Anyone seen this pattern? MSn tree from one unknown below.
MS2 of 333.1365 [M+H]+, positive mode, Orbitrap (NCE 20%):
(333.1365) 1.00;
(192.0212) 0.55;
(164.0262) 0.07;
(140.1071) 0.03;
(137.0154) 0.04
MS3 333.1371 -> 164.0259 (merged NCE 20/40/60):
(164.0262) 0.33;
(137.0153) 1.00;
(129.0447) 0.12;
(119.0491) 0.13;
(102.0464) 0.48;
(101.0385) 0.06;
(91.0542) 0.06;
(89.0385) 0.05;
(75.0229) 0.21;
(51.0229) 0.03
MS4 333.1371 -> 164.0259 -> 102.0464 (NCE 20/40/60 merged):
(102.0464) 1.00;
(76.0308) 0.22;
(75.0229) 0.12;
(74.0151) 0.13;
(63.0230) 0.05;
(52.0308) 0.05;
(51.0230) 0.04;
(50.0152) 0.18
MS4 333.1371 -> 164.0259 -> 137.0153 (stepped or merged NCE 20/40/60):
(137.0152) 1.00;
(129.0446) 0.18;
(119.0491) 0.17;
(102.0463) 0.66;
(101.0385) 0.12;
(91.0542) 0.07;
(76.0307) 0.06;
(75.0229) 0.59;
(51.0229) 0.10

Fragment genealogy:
C18H22ClN2O2+ -(C9H15NO2)-> C9H7ClN+ -(CHN)-> C8H6Cl+
Formula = C18H21ClN2O2
Smiles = Clc1ccc(-c2nc(CN3CCOC4CCCCC43)co2)cc1
